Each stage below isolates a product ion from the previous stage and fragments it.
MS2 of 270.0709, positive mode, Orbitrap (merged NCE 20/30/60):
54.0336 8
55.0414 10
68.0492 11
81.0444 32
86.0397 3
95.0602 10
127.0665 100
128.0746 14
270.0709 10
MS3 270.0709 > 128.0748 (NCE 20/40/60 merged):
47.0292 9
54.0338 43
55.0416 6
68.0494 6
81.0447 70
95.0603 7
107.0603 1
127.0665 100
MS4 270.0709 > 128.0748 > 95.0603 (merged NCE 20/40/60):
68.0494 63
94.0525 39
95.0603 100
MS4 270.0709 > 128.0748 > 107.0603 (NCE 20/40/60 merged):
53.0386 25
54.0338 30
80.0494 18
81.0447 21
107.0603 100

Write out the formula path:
C11H13FN3O2S+ -(C5H4NO2S)-> C6H9FN2+ -(CH2F)-> C5H7N2+
C11H13FN3O2S+ -(C5H4NO2S)-> C6H9FN2+ -(FH2)-> C6H7N2+
Precursor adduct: [M+H]+. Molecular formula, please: C11H12FN3O2S. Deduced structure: O=S(=O)(Cc1cnn(CCF)c1)c1ccccn1.
